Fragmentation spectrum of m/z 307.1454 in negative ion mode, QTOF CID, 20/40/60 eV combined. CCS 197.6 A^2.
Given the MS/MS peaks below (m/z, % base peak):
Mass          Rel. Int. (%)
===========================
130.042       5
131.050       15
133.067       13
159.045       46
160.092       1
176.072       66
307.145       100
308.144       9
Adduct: [M-H]-
Formula: C19H20N2O2
Fragments: 176.072 C10H10NO2-; 159.045 C10H7O2-; 133.067 C9H9O-; 131.050 C9H7O-; 130.042 C9H6O-
Groups: amide, phenol, benzene ring, pyridine
Smiles: O=C(NC1CCc2ncccc2C1)C1CCc2cccc(O)c21
